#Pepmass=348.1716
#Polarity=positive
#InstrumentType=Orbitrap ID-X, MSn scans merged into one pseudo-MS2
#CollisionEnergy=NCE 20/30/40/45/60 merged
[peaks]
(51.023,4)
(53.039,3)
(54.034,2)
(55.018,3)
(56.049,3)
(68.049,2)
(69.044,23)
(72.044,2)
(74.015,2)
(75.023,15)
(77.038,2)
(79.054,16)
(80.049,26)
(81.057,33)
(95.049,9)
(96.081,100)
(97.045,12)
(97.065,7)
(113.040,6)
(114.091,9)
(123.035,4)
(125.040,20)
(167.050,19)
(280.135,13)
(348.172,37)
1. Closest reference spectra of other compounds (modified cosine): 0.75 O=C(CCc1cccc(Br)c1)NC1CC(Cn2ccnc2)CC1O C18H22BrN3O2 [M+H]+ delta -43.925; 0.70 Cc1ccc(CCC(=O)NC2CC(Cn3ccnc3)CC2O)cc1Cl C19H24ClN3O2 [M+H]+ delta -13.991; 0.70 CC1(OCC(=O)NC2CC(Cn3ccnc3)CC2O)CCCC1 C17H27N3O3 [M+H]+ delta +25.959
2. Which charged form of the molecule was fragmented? [M+H]+
3. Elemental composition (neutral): C18H22FN3O3
4. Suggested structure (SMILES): O=C(CCOc1ccccc1F)NC1CC(Cn2ccnc2)CC1O
5. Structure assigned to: rac-3-(2-fluorophenoxy)-N-[(1R,2R)-2-hydroxy-4-[(1H-imidazol-1-yl)methyl]cyclopentyl]propanamide
